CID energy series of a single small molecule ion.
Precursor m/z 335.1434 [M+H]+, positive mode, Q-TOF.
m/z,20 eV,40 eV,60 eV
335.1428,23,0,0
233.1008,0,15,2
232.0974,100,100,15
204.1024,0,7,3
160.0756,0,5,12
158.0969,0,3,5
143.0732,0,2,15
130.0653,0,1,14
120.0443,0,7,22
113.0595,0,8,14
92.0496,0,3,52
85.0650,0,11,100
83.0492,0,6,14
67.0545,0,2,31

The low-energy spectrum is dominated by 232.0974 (C13H14NO3+), the high-energy spectrum by 85.0650 (C5H9O+).
FORMULA	C17H22N2O3S
NAME	N-[3-(thiomorpholine-4-carbonyl)phenyl]oxane-4-carboxamide
SMILES	O=C(Nc1cccc(C(=O)N2CCSCC2)c1)C1CCOCC1
